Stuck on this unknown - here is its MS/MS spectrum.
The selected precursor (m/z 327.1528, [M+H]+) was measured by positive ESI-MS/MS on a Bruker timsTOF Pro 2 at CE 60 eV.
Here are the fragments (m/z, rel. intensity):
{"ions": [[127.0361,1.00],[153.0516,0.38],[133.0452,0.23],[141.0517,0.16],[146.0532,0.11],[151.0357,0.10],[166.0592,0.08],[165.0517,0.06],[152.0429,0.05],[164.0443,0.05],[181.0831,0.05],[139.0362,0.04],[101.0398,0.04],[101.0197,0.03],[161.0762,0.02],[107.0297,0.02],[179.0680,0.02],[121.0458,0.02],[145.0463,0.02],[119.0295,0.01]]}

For [M+H]+ the neutral molecule weighs 327.1528 - 1.0073 = 326.1455.
Taking C16H20F2N2O3 from the 44 candidates at 10 ppm (+4.1 ppm error, RDBE 7).
Key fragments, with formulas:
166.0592 C10H8F2+, loss of C6H13N2O3
165.0517 C10H7F2+, loss of C6H14N2O3
164.0443 C10H6F2+, loss of C6H15N2O3
153.0516 C9H7F2+, loss of C7H14N2O3
152.0429 C9H6F2+, loss of C7H15N2O3
151.0357 C9H5F2+, loss of C7H16N2O3
141.0517 C8H7F2+, loss of C8H14N2O3
133.0452 C9H6F+, loss of C7H15FN2O3
127.0361 C7H5F2+, loss of C9H16N2O3
Fragment-to-structure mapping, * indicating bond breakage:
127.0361 *C(*)c1cccc(F)c1F
Result: 3-{[4-(2,3-difluorophenyl)piperidine-1-carbonyl]amino}-2-methylpropanoic acid | C16H20F2N2O3 | CC(CNC(=O)N1CCC(c2cccc(F)c2F)CC1)C(=O)O
